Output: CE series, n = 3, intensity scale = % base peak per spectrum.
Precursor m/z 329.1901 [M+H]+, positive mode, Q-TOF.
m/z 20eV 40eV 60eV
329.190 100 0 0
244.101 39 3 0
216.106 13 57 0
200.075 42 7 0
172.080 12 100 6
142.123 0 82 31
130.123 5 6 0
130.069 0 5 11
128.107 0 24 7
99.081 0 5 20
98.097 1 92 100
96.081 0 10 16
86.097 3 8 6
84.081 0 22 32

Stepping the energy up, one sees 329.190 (C16H29N2O3S+) lose its lead to 98.097 (C6H12N+).
{"fragments": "244.101 C11H18NO3S+, 216.106 C10H18NO2S+, 200.075 C9H14NO2S+, 172.080 C8H14NOS+, 142.123 C8H16NO+, 130.069 C6H12NS+, 128.107 C7H14NO+, 99.081 C6H11O+", "formula": "C16H28N2O3S", "smiles": "COC1CN(C(=O)CSCC(=O)N2CCCCC2)CCC1C"}
